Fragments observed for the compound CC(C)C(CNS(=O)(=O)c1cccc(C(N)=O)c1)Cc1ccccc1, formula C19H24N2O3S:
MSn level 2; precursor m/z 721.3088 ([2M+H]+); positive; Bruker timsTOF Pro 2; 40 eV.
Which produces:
201.0335:999
184.0072:105 "C7H6NO3S+"
119.0843:26 "C9H11+"
119.0813:31
105.0702:305 "C8H9+"
91.0547:125 "C7H7+"
